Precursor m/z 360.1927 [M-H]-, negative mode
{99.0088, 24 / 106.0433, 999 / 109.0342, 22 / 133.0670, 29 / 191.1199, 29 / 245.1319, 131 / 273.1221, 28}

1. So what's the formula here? C19H27N3O4
2. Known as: 1-{4-[(3-hydroxyphenyl)methyl]piperazin-1-yl}-4-(morpholin-4-yl)butane-1,4-dione
3. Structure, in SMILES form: c1(O)cccc(CN2CCN(C(=O)CCC(=O)N3CCOCC3)CC2)c1
4. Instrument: Bruker timsTOF Pro 2
5. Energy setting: 60 eV
6. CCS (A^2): 184.1
